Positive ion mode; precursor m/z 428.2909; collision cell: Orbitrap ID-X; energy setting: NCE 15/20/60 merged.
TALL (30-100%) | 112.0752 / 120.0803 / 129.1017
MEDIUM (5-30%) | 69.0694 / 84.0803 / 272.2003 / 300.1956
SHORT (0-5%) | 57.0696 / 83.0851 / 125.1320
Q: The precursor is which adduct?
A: [M+H]+
Q: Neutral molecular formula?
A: C25H37N3O3
Q: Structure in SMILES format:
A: CC(C)C1CCC(C(=O)NC(Cc2ccccc2)C(=O)N2CCC(C(N)=O)CC2)CC1
